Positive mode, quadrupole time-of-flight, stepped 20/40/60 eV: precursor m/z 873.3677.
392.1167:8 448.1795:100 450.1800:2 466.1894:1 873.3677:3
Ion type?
[2M+Na]+
Which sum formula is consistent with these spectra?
C22H27N5O2S
